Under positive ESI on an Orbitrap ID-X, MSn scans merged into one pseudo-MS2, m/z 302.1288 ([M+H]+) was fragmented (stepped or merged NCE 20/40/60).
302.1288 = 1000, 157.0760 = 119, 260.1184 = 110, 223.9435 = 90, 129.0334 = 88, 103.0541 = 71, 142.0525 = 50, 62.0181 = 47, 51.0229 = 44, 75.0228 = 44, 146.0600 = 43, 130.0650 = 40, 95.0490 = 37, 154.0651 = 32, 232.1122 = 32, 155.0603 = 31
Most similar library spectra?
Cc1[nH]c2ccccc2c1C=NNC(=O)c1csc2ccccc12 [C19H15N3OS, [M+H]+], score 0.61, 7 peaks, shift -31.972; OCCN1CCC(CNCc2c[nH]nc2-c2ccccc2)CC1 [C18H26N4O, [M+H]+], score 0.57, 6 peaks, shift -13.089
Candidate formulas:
C19H15N3O (0.0 ppm), C11H17ClFN7 (-0.9 ppm), C10H21ClFN3O4 (+3.5 ppm), C9H21FN3O5P (+4.1 ppm); 18 CHNOPSFCl formulas within 5 ppm
So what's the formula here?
C19H15N3O
What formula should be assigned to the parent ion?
C19H16N3O+
What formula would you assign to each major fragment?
260.1184 C17H14N3+, 75.0228 C6H3+
What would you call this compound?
2-methyl-3,5-diphenylpyrazolo[1,5-a]pyrimidin-7-ol
What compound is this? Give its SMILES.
Cc1[nH]n2c(=O)cc(-c3ccccc3)nc2c1-c1ccccc1
